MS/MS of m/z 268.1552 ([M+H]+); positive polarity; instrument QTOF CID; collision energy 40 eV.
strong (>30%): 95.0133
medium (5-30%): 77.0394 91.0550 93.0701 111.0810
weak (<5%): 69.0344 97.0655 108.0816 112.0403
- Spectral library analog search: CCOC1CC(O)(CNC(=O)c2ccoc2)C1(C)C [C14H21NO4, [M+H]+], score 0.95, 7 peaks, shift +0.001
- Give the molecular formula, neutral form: C14H21NO4
- Functional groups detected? amide; alcohol; furan
- Suggested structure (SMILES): CCOC1CC(O)(CNC(=O)c2ccco2)C1(C)C
